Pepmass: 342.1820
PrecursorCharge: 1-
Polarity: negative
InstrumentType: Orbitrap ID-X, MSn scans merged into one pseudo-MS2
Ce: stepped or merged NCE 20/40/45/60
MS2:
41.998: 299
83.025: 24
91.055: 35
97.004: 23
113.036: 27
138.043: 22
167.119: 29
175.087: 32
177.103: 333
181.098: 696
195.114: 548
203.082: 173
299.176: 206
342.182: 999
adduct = [M-H]-
neutral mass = 343.1896
fragments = 195.114 C10H15N2O2-; 181.098 C9H13N2O2-; 177.103 C10H13N2O-
formula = C19H25N3O3
groups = amide; imide; urea; benzene ring
smiles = Cc1ccc(CNC(=O)CN2C(=O)NC3(CCCCC3C)C2=O)cc1
